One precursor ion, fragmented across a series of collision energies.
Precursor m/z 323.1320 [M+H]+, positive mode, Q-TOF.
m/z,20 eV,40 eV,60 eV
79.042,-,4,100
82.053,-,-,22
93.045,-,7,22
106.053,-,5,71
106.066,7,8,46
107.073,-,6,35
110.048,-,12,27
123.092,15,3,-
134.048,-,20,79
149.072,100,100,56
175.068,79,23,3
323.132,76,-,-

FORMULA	C15H16F2N4O2
SMILES	CC(NC(=O)Nc1cccc(OCC(F)F)n1)c1ccncc1
NAME	3-[6-(2,2-difluoroethoxy)pyridin-2-yl]-1-[1-(pyridin-4-yl)ethyl]urea
